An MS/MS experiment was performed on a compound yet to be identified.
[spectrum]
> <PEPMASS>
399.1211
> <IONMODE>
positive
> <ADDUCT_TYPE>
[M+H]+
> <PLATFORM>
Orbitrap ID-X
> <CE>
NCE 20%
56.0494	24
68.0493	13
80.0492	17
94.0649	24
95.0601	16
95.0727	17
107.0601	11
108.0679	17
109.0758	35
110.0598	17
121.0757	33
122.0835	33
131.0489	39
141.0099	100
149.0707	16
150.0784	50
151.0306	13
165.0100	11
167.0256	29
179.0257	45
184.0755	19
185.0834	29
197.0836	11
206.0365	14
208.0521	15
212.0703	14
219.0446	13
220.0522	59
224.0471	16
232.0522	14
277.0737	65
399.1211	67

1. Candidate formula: C20H19ClN4O3
2. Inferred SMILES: O=C(COc1ccc(Cl)cc1)N1CC(n2cc(COc3ccccc3)nn2)C1
